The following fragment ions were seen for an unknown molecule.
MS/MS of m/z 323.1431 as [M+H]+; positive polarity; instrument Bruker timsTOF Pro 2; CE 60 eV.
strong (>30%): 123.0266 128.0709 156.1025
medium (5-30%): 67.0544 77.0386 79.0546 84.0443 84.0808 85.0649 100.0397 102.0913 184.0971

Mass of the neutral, [M+H]+ basis: 323.1431 - 1.0073 = 322.1358 Da
Mass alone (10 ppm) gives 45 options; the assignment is C16H22N2O3S, error +2.2 ppm, RDBE 7.
Here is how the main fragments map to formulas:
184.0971 C9H14NO3+, loss of C7H9NS
156.1025 C8H14NO2+, loss of C8H9NOS
128.0709 C6H10NO2+, loss of C10H13NOS
123.0266 C7H7S+, loss of C9H16N2O3
102.0913 C5H12NO+, loss of C11H11NO2S
100.0397 C4H6NO2+, loss of C12H17NOS
84.0808 C5H10N+, loss of C11H13NO3S
84.0443 C4H6NO+, loss of C12H17NO2S
67.0544 C5H7+, loss of C11H16N2O3S
Candidate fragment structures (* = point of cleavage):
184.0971 *C(=O)CCC(=O)N1CCC(CO)C1
156.1025 *CCC(=O)N1CCC(CO)C1
128.0709 *C(=O)N1CCC(CO)C1
123.0266 *CCc1sccc1C*
Solution: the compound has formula C16H22N2O3S and SMILES O=C(CCC(=O)N1CCC(CO)C1)N1CCc2sccc2C1.
